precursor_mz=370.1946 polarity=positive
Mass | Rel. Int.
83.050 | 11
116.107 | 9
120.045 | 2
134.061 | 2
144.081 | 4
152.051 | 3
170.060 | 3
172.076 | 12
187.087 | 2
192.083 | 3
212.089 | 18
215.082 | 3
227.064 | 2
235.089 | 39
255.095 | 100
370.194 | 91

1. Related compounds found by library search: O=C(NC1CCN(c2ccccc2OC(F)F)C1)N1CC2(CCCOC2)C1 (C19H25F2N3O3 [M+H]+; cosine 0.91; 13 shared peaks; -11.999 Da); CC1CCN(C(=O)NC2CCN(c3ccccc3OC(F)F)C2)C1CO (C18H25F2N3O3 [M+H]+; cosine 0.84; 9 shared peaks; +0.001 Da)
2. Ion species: [M+H]+
3. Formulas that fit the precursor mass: C13H23N9O4 (+0.1 ppm), C18H25F2N3O3 (+2.5 ppm), C12H26F2N7O2P (+5.3 ppm), C11H22F3N9O2 (+6.7 ppm), C14H21F2N9O (+9.8 ppm); 50 CHNOPSFCl formulas within 10 ppm
4. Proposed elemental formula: C18H25F2N3O3
5. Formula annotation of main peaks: 255.095 C12H13F2N2O2+, 212.089 C11H12F2NO+, 83.050 C5H7O+
6. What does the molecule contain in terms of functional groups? aniline nitrogen, urea, benzene ring, pyrrolidine
7. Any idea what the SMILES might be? C(F)(F)Oc1ccccc1N1CCC(NC(=O)N(C)CC2CCOC2)C1
8. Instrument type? Bruker timsTOF Pro 2
9. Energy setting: 20/40/60 eV combined
10. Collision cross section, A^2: 180.8
